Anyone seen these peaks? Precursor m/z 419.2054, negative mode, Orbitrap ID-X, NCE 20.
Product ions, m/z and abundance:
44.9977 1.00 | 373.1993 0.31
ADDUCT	[M+HCOO]-
FORMULA	C18H26N6O3
FRAGMENTS	373.1993 C18H25N6O3-
RDBE	9
GROUPS	lactam, methoxy, pyrazole, pyrimidine
SMILES	CCOc1cc(NCC2CC(=O)N(CCOC)C2c2cnn(C)c2)ncn1
